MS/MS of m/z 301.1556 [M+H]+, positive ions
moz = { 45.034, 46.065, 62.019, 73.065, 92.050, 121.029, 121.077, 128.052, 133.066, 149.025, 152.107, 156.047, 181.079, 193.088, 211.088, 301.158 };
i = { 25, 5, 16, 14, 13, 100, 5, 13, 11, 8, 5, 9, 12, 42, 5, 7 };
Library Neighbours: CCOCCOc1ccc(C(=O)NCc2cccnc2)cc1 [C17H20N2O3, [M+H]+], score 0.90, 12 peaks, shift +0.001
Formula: C17H20N2O3
Smiles: COC(CNC(=O)c1cc(C2CC2)on1)c1ccccc1C
Instrument: Orbitrap ID-X
Collision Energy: NCE 45%
